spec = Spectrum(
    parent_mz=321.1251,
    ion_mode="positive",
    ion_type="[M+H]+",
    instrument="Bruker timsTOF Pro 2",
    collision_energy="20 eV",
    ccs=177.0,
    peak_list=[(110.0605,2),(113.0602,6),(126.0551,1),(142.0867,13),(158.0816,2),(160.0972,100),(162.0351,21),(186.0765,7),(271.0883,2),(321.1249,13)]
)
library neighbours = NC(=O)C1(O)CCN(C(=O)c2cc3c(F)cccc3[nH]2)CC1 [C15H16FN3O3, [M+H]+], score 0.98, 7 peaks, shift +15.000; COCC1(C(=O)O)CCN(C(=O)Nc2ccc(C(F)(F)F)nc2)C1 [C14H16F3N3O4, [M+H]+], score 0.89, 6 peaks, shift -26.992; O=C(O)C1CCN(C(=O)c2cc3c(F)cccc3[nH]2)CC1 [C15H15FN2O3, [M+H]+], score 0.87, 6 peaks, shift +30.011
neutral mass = 320.1172
formula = C16H17FN2O4
smiles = COC(=O)C1(O)CCN(C(=O)c2cc3cc(F)ccc3[nH]2)CC1
